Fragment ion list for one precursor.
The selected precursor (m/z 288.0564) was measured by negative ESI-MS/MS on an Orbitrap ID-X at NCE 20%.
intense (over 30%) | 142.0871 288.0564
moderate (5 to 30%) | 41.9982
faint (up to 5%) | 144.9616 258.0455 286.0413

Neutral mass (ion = [M-H]-): 288.0564 + 1.0073 = 289.0637 Da.
5 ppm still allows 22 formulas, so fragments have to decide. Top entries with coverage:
C13H17Cl2NO2 +0.1 ppm, 100%
C12H17ClNO3P +0.8 ppm, 100%
C7H14F2N3O5P -0.8 ppm, 100%
C8H14ClF2N3O4 -1.4 ppm, 100%
C8H16FNO7S +1.8 ppm, 100%
Result: C13H17Cl2NO2 (+0.1 ppm, RDBE 5). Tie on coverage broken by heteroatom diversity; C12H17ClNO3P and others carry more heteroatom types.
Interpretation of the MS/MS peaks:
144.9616 C6H3Cl2-, loss of C7H13NO2
142.0871 C7H12NO2-, loss of C6H4Cl2
41.9982 CNO-, loss of C12H16Cl2O; cyanate
Which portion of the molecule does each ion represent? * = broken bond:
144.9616 *c1cc(Cl)cc(Cl)c1
142.0871 *C(=O)NC(CO)CC(C)C
Pretty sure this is CC(C)CC(CO)NC(=O)c1cc(Cl)cc(Cl)c1 - formula checks out as C13H17Cl2NO2.
